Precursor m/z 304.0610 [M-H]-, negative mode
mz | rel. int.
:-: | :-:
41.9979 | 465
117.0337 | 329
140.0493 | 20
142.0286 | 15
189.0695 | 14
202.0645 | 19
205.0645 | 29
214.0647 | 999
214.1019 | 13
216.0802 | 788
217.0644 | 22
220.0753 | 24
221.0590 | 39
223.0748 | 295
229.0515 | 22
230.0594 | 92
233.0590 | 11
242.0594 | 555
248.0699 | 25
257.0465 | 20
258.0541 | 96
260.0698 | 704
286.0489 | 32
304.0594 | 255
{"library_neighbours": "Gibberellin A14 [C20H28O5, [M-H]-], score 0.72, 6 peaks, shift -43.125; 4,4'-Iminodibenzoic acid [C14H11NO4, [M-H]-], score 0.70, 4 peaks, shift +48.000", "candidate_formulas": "C10H15N3O6S (+0.4 ppm), C18H11NO4 (-1.7 ppm), C19H12FNS (+2.7 ppm); 30 CHNOPSFCl formulas within 5 ppm", "formula": "C18H11NO4", "fragments": "260.0698 C17H10NO2-, 216.0802 C16H10N-, 214.0647 C16H8N-", "diagnostic_ions": "41.9979 = cyanate", "smiles": "O=C1NC(=O)c2c(O)c(-c3ccccc3)c(O)c3cccc1c23", "instrument": "Orbitrap ID-X", "collision_energy": "60% (normalized)"}
